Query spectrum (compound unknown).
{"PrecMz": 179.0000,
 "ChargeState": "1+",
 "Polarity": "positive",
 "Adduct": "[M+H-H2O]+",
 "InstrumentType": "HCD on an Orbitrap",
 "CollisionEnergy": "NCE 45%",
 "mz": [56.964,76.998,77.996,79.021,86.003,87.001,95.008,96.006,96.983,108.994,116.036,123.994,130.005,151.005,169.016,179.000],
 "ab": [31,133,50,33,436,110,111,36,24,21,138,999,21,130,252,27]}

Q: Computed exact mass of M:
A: 196.0040
Q: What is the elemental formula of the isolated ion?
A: C8H4ClN2O+
Q: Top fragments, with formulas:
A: 151.005 C7H4ClN2+; 116.036 C7H4N2+
Q: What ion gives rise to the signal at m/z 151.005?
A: C7H4ClN2+
Q: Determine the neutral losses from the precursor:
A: CO (carbon monoxide) to 151.005
Q: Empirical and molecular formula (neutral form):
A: C8H5ClN2O2
Q: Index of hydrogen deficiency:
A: 7
Q: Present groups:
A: carboxylic acid, pyridine, imidazole, aryl chloride
Q: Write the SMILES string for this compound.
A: O=C(O)c1ncn2cc(Cl)ccc12
